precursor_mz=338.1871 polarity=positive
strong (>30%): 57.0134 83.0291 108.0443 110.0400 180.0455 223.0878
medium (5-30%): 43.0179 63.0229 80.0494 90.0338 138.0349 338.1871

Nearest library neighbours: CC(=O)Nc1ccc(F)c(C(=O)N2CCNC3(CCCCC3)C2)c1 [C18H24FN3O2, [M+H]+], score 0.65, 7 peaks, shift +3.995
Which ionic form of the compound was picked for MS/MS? [M+H]+
Anyone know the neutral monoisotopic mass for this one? 337.1802
What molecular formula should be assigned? C17H24FN3O3
Molecular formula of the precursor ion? C17H25FN3O3+
Main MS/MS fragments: 223.0878 C11H12FN2O2+, 180.0455 C9H7FNO2+, 110.0400 C6H5FN+
Substructures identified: amide; alcohol; tertiary amine; benzene ring; piperazine; aryl fluoride
Top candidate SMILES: CCC(CO)N1CCN(C(=O)c2cc(NC(C)=O)ccc2F)CC1
Name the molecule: N-{4-fluoro-3-[4-(1-hydroxybutan-2-yl)piperazine-1-carbonyl]phenyl}acetamide
MS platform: Orbitrap ID-X, MSn scans merged into one pseudo-MS2
Energy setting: stepped or merged NCE 20/30/40/60
